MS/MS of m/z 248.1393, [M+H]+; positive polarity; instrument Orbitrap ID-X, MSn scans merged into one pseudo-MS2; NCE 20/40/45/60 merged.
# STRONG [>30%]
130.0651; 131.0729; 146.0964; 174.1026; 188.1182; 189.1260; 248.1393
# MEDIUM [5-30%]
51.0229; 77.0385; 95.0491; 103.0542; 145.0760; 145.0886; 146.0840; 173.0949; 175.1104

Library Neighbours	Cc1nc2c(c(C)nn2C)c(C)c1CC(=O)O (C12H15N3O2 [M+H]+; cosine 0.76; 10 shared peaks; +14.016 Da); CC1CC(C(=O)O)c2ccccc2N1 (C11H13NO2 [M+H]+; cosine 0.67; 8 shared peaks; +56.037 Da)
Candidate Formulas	C13H17N3O2 (-0.2 ppm), C8H18ClN7 (+3.2 ppm), C10H18FN3O3 (-4.8 ppm)
Formula	C13H17N3O2
Rdbe	7
Groups	carboxylic acid; pyridine; pyrazole
Smiles	Cc1nc2c(c(C)nn2C)c(C)c1CCC(=O)O
